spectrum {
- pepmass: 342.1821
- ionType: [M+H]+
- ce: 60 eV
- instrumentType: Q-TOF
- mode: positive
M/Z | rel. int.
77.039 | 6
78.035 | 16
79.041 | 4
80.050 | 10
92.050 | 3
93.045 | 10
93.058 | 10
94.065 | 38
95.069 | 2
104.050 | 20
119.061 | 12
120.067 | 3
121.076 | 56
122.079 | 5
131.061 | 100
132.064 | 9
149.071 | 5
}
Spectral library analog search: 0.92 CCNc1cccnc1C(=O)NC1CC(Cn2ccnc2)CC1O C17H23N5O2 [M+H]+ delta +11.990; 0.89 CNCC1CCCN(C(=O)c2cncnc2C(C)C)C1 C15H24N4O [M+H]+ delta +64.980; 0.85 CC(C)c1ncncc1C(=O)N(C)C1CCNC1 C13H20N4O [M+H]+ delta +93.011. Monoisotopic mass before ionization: 341.1739. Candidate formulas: C12H29ClN5O2P (+0.2 ppm), C19H23N3O3 (+2.6 ppm), C13H28ClN3O5 (+9.0 ppm), C12H28N3O6P (+9.5 ppm); 41 CHNOPSFCl formulas within 10 ppm. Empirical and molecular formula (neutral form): C19H23N3O3. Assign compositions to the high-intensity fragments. 131.061 C8H7N2+, 121.076 C7H9N2+, 104.050 C7H6N+. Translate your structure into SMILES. CCNc1cccnc1C(=O)N1CCOC(c2cccc(OC)c2)C1.
